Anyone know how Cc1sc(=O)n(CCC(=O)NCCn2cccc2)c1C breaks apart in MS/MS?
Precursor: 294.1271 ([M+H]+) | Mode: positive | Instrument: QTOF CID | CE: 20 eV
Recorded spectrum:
>30%:
184.0433
5-30%:
142.0320, 130.0326, 147.0919, 98.0606, 165.1027, 186.0388
<5%:
294.1281, 276.1172, 148.0762
